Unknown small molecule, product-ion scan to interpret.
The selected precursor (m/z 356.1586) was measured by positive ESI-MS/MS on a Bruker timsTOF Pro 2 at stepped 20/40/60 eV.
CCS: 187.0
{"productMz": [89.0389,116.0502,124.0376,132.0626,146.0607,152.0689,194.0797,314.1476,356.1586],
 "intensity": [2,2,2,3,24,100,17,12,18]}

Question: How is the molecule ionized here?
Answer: [M+H]+
Question: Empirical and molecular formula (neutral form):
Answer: C17H20F3N3O2
Question: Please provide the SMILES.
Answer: COc1cc(CNC2CCC(C(F)(F)F)N(C(C)=O)C2)ccc1C#N
Question: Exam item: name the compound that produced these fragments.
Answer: 4-({[1-acetyl-6-(trifluoromethyl)piperidin-3-yl]amino}methyl)-2-methoxybenzonitrile
